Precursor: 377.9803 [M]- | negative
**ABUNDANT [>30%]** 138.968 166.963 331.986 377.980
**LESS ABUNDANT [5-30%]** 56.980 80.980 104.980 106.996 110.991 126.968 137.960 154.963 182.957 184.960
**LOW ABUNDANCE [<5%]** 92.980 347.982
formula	C15H10N2O4S3
fragments	331.986 C15H10NO2S3-; 184.960 C6H3NO2S2-; 166.963 C7H3OS2-; 138.968 C6H3S2-; 137.960 C6H2S2-; 106.996 C6H3S-; 80.980 C4HS-; 56.980 C2HS-
rdbe	12
groups	lactam; methoxy; nitro; thioether; benzene ring; thiophene
smiles	COc1ccc(N2C(=O)C(=Cc3ccc([N+](=O)[O-])s3)SC2=S)cc1
instrument	Orbitrap ID-X, MSn scans merged into one pseudo-MS2
collision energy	merged NCE 20/30/40/60
